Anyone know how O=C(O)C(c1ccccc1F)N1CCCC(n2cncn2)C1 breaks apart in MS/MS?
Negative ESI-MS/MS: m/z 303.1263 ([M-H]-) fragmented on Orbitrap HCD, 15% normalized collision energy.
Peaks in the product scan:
68.0253:999[C2H2N3-] 122.0727:21[C6H8N3-] 202.0880:50[C12H12NO2-] 232.1262:25 239.1311:47 259.1374:313[C14H16FN4-]
